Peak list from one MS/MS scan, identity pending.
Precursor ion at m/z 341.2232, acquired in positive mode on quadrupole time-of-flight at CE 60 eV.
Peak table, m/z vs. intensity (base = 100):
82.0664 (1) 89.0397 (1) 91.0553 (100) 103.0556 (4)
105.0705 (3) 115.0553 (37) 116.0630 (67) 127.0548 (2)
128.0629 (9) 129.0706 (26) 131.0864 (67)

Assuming [M+H]+, what neutral mass results? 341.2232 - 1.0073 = 340.2159 Da.
Taking C21H28N2O2 from the 30 candidates at 10 ppm (+2.5 ppm error, RDBE 9).
Interpreting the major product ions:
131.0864 C10H11+, loss of C11H18N2O2
129.0706 C10H9+, loss of C11H20N2O2
128.0629 C10H8+, loss of C11H21N2O2
116.0630 C9H8+, loss of C12H21N2O2
115.0553 C9H7+, loss of C12H22N2O2
105.0705 C8H9+, loss of C13H20N2O2
103.0556 C8H7+, loss of C13H22N2O2
91.0553 C7H7+, loss of C14H22N2O2
Interpreted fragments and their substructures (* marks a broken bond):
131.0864 *C1(c2cccc(C)c2)CC1
129.0706 *C1(c2cccc(C)c2)CC1
116.0630 *c1cccc(C2(*)CC2)c1
115.0553 *c1cccc(C2(*)CC2)c1
Match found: C21H28N2O2 / O=C(C1CCN(C(=O)C2(c3cccc(C)c3)CC2)CC1)N1CCCC1
